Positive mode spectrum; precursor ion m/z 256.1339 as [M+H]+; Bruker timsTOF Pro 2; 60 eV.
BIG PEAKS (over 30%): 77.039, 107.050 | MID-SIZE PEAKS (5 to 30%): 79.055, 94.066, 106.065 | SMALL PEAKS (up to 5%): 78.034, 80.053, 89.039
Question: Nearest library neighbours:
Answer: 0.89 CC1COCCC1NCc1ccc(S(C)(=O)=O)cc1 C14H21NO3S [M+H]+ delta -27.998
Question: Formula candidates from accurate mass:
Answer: C16H17NO2 (+2.7 ppm), C6H18FN7OS (-4.4 ppm), C11H18ClN5 (+6.1 ppm); 15 CHNOPSFCl formulas within 10 ppm
Question: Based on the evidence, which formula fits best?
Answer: C16H17NO2
Question: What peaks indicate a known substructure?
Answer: 77.039 = phenyl
Question: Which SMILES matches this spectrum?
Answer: CCC(=O)Nc1cccc(COc2ccccc2)c1
